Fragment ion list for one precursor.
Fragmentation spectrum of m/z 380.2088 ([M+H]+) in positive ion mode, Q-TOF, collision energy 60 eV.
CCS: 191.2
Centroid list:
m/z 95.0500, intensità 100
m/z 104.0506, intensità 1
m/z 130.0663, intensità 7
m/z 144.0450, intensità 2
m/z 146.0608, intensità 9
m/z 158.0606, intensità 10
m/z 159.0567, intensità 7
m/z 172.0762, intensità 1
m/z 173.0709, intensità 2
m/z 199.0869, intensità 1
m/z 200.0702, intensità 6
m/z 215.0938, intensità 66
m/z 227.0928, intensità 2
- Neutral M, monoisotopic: 379.2008
- Give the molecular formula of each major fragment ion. 215.0938 C11H11N4O+, 130.0663 C9H8N+, 95.0500 C6H7O+
- The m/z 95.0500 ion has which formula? C6H7O+
- What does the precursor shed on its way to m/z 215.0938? C10H15NO
- Which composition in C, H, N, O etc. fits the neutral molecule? C21H25N5O2
- Structure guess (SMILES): c1(CN(Cc2nnc3n(C)c(=O)c4cc(C)ccc4n23)C(C)C)ccc(C)o1
